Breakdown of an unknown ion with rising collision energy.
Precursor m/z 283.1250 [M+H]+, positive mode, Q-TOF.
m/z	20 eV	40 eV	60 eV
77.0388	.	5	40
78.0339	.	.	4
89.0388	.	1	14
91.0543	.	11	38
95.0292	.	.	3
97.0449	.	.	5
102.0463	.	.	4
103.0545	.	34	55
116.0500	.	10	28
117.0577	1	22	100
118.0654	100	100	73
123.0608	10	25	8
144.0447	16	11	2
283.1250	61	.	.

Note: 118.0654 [C8H8N+] is the top peak at low CE, replaced by 117.0577 [C8H7N+] once the energy is high.
Assign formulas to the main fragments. 144.0447 C9H6NO+, 123.0608 C8H8F+, 118.0654 C8H8N+, 117.0577 C8H7N+, 116.0500 C8H6N+, 103.0545 C8H7+, 91.0543 C7H7+, 89.0388 C7H5+. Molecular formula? C17H15FN2O. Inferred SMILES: O=C(NCCc1ccc(F)cc1)c1cc2ccccn2c1.
